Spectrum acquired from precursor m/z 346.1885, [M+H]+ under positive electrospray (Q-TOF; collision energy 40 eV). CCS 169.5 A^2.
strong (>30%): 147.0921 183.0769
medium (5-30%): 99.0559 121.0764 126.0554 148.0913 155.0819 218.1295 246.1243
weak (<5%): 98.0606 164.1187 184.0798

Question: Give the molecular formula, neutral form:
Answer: C17H23N5O3
Question: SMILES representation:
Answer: O=C1CN(C(=O)CCC(=O)N2CCN(c3ccccn3)CC2)CCN1
